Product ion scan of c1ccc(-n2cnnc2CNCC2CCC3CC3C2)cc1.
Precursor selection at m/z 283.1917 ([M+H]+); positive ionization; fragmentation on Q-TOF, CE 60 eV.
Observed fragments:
mz=67.055; ab=7; ann=C5H7+ / mz=70.040; ab=5; ann=C2H4N3+ / mz=77.039; ab=77; ann=C6H5+
mz=81.070; ab=4; ann=C6H9+ / mz=91.055; ab=19; ann=C7H7+ / mz=92.051; ab=6
mz=104.051; ab=16 / mz=119.061; ab=7 / mz=146.072; ab=100; ann=C8H8N3+
